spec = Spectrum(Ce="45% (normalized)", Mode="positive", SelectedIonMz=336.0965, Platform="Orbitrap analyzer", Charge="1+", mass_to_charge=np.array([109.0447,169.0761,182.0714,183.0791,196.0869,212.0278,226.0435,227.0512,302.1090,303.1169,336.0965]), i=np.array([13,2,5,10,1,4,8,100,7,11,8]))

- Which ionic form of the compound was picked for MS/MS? [M+H]+
- Candidate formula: C19H14FN3S
- Peak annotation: 227.0512 C12H9N3S+, 226.0435 C12H8N3S+, 212.0278 C11H6N3S+, 182.0714 C11H8N3+, 109.0447 C7H6F+
- Translate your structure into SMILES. Cc1cc(-c2cccnc2)c(C#N)c(SCc2cccc(F)c2)n1
- Name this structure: 3-cyano-2-[(3-fluorobenzyl)sulfanyl]-6-methyl-4,3'-bipyridine
